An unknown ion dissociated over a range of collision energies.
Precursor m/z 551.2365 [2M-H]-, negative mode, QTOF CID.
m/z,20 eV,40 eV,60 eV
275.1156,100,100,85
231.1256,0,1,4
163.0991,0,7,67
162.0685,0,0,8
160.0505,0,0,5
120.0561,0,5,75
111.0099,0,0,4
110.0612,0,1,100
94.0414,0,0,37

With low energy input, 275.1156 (C13H15N4O3-) is the prominent product ion; with high energy input, 110.0612 (C6H8NO-) is.
fragments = 275.1156 C13H15N4O3-; 163.0991 C8H11N4-; 120.0561 C6H6N3-; 110.0612 C6H8NO-; 94.0414 C4H4N3-
formula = C13H16N4O3
smiles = O=C(O)C1CC1C(=O)N1CCN(c2cccnn2)CC1
